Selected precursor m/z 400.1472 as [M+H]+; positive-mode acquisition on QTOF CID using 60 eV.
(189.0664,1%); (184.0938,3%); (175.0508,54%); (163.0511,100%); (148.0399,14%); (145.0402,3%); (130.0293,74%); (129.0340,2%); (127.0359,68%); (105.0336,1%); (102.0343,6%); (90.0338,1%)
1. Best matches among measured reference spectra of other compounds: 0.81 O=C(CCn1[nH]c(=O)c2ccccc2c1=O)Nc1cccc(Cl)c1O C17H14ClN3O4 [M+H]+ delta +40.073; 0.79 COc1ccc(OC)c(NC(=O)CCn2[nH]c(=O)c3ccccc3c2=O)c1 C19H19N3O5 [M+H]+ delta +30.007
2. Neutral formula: C21H19F2N3O3
3. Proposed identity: N-cyclopropyl-N-[(2,6-difluorophenyl)methyl]-3-(1,4-dioxo-1,2,3,4-tetrahydrophthalazin-2-yl)propanamide
4. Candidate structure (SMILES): O=C(CCn1[nH]c(=O)c2ccccc2c1=O)N(Cc1c(F)cccc1F)C1CC1
